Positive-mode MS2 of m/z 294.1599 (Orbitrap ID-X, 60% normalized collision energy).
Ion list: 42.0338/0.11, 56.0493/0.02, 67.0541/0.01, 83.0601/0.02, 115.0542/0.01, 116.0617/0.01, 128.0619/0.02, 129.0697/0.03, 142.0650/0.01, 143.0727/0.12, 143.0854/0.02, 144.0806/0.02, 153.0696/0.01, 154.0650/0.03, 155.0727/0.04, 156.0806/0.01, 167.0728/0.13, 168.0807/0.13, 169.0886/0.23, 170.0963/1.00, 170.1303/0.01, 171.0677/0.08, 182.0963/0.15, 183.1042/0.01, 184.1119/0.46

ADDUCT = [M+H]+
FORMULA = C18H19N3O
FRAGMENTS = 184.1119 C13H14N+; 170.0963 C12H12N+; 169.0886 C12H11N+
SMILES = Cc1nccn1CC1CCc2c(c3ccccc3n2C)C1=O
NAME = ondansetron
